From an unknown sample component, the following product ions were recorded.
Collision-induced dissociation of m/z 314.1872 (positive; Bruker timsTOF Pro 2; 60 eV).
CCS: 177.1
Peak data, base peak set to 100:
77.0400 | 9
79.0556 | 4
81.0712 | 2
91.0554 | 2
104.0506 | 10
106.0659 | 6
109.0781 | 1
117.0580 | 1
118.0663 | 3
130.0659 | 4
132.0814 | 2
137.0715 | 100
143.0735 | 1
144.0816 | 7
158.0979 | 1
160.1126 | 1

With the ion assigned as [M+H]+, the free molecule has mass 314.1872 - 1.0073 = 313.1799.
26 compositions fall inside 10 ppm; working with C18H23N3O2 (+2.9 ppm; RDBE 9).
Top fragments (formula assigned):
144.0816 C10H10N+, loss of C8H14N2O2
137.0715 C7H9N2O+, loss of C11H15NO
106.0659 C7H8N+, loss of C11H16N2O2
104.0506 C7H6N+, loss of C11H18N2O2
77.0400 C6H5+, loss of C12H19N3O2; phenyl
Fragment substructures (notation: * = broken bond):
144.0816 *C1CCN(c2ccccc2)C1
137.0715 *C(=O)c1c(C)nn(C)c1C
77.0400 *c1ccccc1
Assigned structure c1(C)nn(C)c(C)c1C(=O)OCC1CCN(c2ccccc2)C1; molecular formula C18H23N3O2.
Isomers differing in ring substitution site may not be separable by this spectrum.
